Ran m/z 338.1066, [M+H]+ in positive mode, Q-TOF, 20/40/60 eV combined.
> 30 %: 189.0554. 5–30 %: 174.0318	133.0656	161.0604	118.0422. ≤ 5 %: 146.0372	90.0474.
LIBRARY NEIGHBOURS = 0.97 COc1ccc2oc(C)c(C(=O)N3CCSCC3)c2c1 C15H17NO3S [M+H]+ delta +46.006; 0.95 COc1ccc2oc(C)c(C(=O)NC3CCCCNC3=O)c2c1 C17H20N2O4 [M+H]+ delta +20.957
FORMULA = C16H19NO5S
PRECURSOR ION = C16H20NO5S+
FRAGMENTS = 189.0554 C11H9O3+; 161.0604 C10H9O2+; 133.0656 C9H9O+
SMILES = C(=O)(NC1(C)CCS(=O)(=O)C1)c1c(C)oc2ccc(OC)cc12
